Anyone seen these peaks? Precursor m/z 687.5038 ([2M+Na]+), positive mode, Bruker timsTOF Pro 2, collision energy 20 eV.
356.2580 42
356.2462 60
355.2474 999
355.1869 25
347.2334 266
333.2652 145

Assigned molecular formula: C19H32N4O. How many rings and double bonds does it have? 6.
